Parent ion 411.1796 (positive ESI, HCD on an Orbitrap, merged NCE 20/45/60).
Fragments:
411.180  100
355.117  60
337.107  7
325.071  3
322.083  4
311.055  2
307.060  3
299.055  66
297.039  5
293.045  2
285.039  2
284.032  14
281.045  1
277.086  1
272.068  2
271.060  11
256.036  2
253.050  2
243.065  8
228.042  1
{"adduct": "[M+H]+", "neutral_mass": "410.1729", "candidate_formulas": "C19H33Cl2FN2S (-0.6 ppm), C24H26O6 (-1.5 ppm), C15H25F3N6O2S (+2.8 ppm), C17H32ClN2O5P (-3.4 ppm), C12H24ClFN10O3 (+4.3 ppm); 70 CHNOPSFCl formulas within 5 ppm", "formula": "C24H26O6", "rdbe": "12", "class": "Benzopyrans", "groups": "phenol, methoxy, benzene ring, prenyl", "smiles": "COc1c(O)cc2oc3cc4c(c(O)c3c(=O)c2c1CC=C(C)C)CCC(C)(C)O4", "name": "3-isomangostin", "main_family": "Clusiaceae"}
